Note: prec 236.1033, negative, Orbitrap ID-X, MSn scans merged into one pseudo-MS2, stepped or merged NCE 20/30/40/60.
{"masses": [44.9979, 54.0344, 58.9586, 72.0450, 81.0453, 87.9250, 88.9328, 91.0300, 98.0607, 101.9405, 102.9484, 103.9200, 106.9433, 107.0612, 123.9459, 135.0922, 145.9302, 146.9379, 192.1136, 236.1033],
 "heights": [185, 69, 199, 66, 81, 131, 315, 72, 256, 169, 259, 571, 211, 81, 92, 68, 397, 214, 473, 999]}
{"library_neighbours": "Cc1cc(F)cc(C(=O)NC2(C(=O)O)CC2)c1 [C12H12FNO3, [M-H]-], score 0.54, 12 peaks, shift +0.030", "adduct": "[M-H]-", "formula": "C11H15N3O3", "fragments": "192.1136 C10H14N3O-, 98.0607 C5H8NO-, 44.9979 CHO2-", "smiles": "CN1C(=O)CCC(C(=O)O)C1c1cnn(C)c1", "name": "1-methyl-2-(1-methyl-1H-pyrazol-4-yl)-6-oxopiperidine-3-carboxylic acid"}
